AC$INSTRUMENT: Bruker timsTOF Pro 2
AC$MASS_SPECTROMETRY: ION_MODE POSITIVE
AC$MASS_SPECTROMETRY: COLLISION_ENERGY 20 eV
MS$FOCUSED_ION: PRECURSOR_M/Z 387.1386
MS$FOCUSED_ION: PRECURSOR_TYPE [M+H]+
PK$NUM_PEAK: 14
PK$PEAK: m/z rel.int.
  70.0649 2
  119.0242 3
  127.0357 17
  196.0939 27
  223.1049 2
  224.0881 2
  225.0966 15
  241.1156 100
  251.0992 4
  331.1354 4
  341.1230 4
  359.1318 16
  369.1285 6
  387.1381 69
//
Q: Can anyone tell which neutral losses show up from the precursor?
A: H2O (water) to 369.1285
Q: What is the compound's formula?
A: C18H16F2N6O2
Q: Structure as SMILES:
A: O=C(NC1CCCN(Cc2ccc(F)cc2F)C1=O)c1ccc2[nH]nnc2n1
